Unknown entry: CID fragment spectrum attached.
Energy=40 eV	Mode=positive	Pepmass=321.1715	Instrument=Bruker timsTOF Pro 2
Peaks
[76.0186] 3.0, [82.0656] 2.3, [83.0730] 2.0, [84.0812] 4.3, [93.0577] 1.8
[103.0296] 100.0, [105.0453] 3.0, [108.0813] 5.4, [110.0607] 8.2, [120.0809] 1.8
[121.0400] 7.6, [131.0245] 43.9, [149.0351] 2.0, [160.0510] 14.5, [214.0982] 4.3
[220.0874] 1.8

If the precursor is [M+H]+, then M = 321.1715 - 1.0073 = 320.1642 Da.
Q: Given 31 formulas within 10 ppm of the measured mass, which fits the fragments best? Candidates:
C19H20N4O +1.6 ppm, 99%
C16H21FN4O2 -2.0 ppm, 99%
C17H25N2O2P -3.6 ppm, 90%
C16H24N4OS -8.9 ppm, 98%
Equal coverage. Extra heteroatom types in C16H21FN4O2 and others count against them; C19H20N4O stands (+1.6 ppm, RDBE 12).
What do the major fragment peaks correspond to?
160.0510 C8H6N3O+, loss of C11H15N
131.0245 C7H3N2O+, loss of C12H18N2
121.0400 C6H5N2O+, loss of C13H16N2
110.0607 C6H8NO+, loss of C13H13N3
103.0296 C6H3N2+, loss of C13H18N2O
Fragment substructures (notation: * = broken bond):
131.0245 *C(=O)c1cc(C#N)ccn1
110.0607 *C(=O)N1CCC(*)CC1
103.0296 *c1cc(C#N)ccn1
With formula C19H20N4O, the structure that explains the spectrum is Cc1cccc(NC2CCN(C(=O)c3cc(C#N)ccn3)CC2)c1.
